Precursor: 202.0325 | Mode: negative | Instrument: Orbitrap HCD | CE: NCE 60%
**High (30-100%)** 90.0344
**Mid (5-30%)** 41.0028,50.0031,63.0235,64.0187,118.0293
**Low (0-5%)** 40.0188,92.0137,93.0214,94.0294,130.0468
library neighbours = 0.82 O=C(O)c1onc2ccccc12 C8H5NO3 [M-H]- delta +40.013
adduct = [M-H]-
candidate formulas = C8H7F2NO3 (+1.9 ppm), C6H9F4NS (+2.9 ppm), C11H9NOS (-3.5 ppm), C5H8F3NO4 (-3.8 ppm); 5 CHNOPSFCl formulas within 5 ppm
formula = C8H7F2NO3
precursor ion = C8H6F2NO3-
rdbe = 5
smiles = O=C(O)c1ccn(CC(F)F)c(=O)c1
